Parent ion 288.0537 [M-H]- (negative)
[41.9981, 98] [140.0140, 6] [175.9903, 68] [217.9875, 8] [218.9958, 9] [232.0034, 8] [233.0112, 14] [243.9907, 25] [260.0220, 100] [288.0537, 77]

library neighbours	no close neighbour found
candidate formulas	C12H16FNO2S2 (+1.1 ppm), C14H12ClN3O2 (-2.9 ppm), C11H15NO6S (-3.6 ppm), C6H14Cl2FN7O (-3.9 ppm), C7H17ClFN5S2 (+4.1 ppm); 22 CHNOPSFCl formulas within 5 ppm
formula	C14H12ClN3O2
fragments	260.0220 C12H7ClN3O2-; 243.9907 C11H3ClN3O2-; 41.9981 CNO-
groups	secondary amine; benzene ring; pyrrolidine; furan; pyrimidine; aryl chloride
smiles	O=c1nc(C2CCCN2)[nH]c2c1oc1ccc(Cl)cc12
name	8-chloro-2-[(2S)-pyrrolidin-2-yl]-[1]benzofuro[3,2-d]pyrimidin-4-ol
instrument	Orbitrap ID-X
collision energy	45% (normalized)
